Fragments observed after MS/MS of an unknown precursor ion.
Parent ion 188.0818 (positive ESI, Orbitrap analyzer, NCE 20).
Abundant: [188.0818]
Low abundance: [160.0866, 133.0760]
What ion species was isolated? [M+H-H2O]+
Formula: C10H11N3O2
Groups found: carboxylic acid; pyrazole; pyrimidine
What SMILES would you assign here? Cc1cc(C)n2nc(C)c(C(=O)O)c2n1
